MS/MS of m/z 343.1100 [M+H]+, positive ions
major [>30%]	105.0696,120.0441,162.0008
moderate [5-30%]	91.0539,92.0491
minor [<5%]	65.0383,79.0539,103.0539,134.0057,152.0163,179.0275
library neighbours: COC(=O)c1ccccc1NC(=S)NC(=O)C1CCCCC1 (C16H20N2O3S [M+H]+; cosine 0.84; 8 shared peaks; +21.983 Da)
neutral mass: 342.1038
formula: C18H18N2O3S
fragments: 162.0008 C8H4NOS+; 120.0441 C7H6NO+; 105.0696 C8H9+
smiles: COC(=O)c1ccccc1NC(=S)NC(=O)CCc1ccccc1
name: methyl 2-({[(3-phenylpropanoyl)amino]carbothioyl}amino)benzoate
instrument: Orbitrap ID-X
collision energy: 60% (normalized)
